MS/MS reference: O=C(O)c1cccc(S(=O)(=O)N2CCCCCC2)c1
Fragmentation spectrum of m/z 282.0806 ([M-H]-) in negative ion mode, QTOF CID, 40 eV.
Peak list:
{63.9626 = 18 O2S-; 64.9706 = 11 HO2S-; 162.0599 = 100 C6H12NO2S-}
CCS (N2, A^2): 168.0
